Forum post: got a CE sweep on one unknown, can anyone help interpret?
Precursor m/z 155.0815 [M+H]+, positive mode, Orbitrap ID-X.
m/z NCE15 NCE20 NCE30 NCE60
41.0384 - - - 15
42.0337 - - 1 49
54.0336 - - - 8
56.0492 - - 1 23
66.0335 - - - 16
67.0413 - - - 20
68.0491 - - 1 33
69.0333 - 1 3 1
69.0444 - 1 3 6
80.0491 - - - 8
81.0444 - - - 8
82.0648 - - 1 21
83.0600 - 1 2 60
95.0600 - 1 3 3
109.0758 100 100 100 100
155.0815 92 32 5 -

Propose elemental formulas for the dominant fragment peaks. 109.0758 C6H9N2+, 83.0600 C4H7N2+, 66.0335 C4H4N+, 41.0384 C3H5+. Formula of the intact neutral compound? C7H10N2O2. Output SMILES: Cc1ccnn1C(C)C(=O)O. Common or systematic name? 2-(5-methyl-1H-pyrazol-1-yl)propanoic acid.
